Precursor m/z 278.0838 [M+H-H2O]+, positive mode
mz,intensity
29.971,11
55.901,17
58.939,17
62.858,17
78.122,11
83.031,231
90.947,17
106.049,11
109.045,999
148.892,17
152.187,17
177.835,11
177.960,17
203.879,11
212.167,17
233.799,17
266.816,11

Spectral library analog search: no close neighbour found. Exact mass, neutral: 295.0856. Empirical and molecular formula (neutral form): C14H14FNO5. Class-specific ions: 109.045 = fluorobenzyl. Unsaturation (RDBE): 8. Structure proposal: O=C(O)C1COCCN1C(=O)C1Cc2cc(F)ccc2O1. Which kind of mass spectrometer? Bruker timsTOF Pro 2. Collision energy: 60 eV.
